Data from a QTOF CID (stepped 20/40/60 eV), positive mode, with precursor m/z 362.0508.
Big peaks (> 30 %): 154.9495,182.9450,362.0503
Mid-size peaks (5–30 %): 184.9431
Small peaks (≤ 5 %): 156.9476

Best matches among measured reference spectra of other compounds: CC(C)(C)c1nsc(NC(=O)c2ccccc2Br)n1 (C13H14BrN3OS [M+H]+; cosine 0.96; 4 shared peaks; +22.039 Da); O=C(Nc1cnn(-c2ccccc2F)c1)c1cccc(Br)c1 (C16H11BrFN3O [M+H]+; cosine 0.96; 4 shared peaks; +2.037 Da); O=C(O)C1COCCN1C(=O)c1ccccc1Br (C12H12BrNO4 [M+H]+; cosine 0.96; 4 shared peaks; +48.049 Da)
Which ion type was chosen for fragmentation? [M+H]+
Neutral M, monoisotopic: 361.0426
What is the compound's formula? C16H16BrN3O2
Product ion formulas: 182.9450 C7H4BrO+, 154.9495 C6H4Br+
Give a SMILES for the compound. O=C(c1cccc(Br)c1)N1CCC(c2nc(C3CC3)no2)C1
